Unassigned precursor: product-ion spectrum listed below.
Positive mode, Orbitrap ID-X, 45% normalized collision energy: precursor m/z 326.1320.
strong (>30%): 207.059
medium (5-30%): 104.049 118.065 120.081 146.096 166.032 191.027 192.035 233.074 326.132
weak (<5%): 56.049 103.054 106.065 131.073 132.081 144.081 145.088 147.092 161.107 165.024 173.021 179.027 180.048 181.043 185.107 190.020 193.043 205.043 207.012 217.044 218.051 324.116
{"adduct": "[M+H]+", "neutral_mass": "325.1249", "precursor_ion": "C18H20N3OS+", "fragments": "207.059 C10H11N2OS+, 192.035 C9H8N2OS+, 120.081 C8H10N+", "formula": "C18H19N3OS", "rdbe": "11", "groups": "methoxy; aniline nitrogen; benzene ring; piperazine; thiazole", "smiles": "COc1cccc2sc(N3CCN(c4ccccc4)CC3)nc12"}
